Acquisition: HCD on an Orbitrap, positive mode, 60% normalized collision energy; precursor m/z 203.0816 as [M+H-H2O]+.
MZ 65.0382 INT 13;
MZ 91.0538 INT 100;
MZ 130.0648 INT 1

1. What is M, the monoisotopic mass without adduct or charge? 220.0848
2. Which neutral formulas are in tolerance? C11H12N2O3 (+0.4 ppm), C9H14F2N2S (+1.4 ppm), C6H13ClN6O (+4.3 ppm); 4 CHNOPSFCl formulas within 5 ppm
3. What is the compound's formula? C11H12N2O3
4. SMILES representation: O=C(O)C1CC(=O)N(Cc2cccnc2)C1
